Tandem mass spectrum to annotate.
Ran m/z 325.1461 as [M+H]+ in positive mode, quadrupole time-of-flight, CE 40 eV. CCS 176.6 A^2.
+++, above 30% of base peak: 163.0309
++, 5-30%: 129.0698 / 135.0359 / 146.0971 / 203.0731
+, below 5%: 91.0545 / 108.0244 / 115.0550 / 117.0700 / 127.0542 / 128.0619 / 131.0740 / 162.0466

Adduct [M+H]+ -> M = 325.1461 - 1.0073 = 324.1388 Da
44 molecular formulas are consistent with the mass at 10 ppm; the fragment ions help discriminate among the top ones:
C18H17FN4O +0.6 ppm, 100%
C15H18F2N4O2 -3.0 ppm, 100%
C16H22FN2O2P -4.5 ppm, 100%
Same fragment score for C18H17FN4O and C15H18F2N4O2; reported formula C18H17FN4O (error +0.6 ppm, RDBE 12).
Peak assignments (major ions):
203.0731 C10H8FN4+, loss of C8H10O
163.0309 C8H4FN2O+, loss of C10H14N2
135.0359 C7H4FN2+, loss of C11H14N2O
129.0698 C10H9+, loss of C8H9FN4O
117.0700 C9H9+, loss of C9H9FN4O
The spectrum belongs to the C18H17FN4O compound c1ccccc1C1CN(C(=O)c2cc(F)cc3[nH]cnc23)CC1N.
